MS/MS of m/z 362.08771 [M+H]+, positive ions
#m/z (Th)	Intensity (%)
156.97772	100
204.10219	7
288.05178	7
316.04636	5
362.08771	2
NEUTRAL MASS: 361.0806
FORMULA: C18H19NO3S2
SMILES: CCOC(=O)C1Cc2ccccc2CN1C(=O)c1ccc(SC)s1
INSTRUMENT: Orbitrap ID-X
COLLISION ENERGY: NCE 15%
